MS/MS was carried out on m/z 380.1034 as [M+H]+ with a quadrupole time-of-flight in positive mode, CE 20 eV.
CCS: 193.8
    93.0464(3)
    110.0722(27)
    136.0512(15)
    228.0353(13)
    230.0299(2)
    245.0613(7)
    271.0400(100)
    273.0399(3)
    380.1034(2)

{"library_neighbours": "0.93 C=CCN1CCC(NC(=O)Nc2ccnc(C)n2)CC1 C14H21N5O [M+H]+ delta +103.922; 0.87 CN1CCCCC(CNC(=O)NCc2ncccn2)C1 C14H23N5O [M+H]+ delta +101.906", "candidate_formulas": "C17H18ClF4NO2 (-0.3 ppm), C10H20F3N5O3S2 (+0.4 ppm), C17H19Cl2N5O (-1.4 ppm); 140 CHNOPSFCl formulas within 10 ppm", "formula": "C17H19Cl2N5O", "precursor_ion": "C17H20Cl2N5O+", "smiles": "O=C(NCc1ccncn1)NC1CCCN(c2ccc(Cl)cc2Cl)C1", "name": "3-[1-(2,4-dichlorophenyl)piperidin-3-yl]-1-[(pyrimidin-4-yl)methyl]urea"}
